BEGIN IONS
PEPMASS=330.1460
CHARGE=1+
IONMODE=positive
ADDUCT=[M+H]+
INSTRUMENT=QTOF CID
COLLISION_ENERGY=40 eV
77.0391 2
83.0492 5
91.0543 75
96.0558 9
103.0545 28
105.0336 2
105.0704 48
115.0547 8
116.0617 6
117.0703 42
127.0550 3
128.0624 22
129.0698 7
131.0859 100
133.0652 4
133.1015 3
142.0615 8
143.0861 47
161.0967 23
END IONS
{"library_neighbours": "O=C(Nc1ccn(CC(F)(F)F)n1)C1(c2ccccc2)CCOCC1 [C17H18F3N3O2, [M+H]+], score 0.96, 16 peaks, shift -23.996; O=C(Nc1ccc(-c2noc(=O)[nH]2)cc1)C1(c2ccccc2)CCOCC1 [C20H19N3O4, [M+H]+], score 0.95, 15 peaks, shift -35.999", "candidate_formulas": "C17H19N3O4 (+3.5 ppm), C12H19F4N3O3 (+7.5 ppm), C22H19NO2 (-8.7 ppm), C8H18F3N9S (+8.9 ppm); 46 CHNOPSFCl formulas within 10 ppm", "formula": "C17H19N3O4", "precursor_ion": "C17H20N3O4+", "fragments": "143.0861 C11H11+, 131.0859 C10H11+, 117.0703 C9H9+, 105.0704 C8H9+, 91.0543 C7H7+", "smiles": "O=C(O)Cn1ccc(NC(=O)C2(c3ccccc3)CCOCC2)n1"}
